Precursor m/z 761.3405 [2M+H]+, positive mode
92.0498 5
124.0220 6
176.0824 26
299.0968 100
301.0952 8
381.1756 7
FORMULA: C21H24N4OS
FRAGMENTS: 381.1756 C21H25N4OS+; 299.0968 C15H15N4OS+; 176.0824 C9H10N3O+
SMILES: COc1ccc(-c2nnc(SCc3cccnc3)n2C2CCCCC2)cc1
NAME: 3-({[4-cyclohexyl-5-(4-methoxyphenyl)-4H-1,2,4-triazol-3-yl]sulfanyl}methyl)pyridine
INSTRUMENT: Bruker timsTOF Pro 2
COLLISION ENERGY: 60 eV
CCS: 279.0
